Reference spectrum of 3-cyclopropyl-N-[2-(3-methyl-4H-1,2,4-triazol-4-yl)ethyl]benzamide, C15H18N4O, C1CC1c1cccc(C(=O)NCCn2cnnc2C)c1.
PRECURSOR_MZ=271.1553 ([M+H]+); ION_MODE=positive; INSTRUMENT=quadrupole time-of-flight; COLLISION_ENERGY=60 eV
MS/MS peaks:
M/Z	145.066	117.070	115.055	91.055	89.039
Int.	12	14	100	60	3
Ion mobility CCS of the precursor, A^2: 169.8
